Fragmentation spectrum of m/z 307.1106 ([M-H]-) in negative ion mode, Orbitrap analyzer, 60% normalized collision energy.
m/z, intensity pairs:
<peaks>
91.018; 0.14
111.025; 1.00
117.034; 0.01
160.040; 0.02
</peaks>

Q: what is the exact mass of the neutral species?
308.1172
Provide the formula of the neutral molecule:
C15H17FN2O4
Major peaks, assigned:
91.018 C6H3O-
Functional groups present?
amide; imide; phenol; benzene ring; aryl fluoride
Structure, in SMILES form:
CCCN(C(=O)c1c(O)cccc1F)C1CC(=O)N(C)C1=O
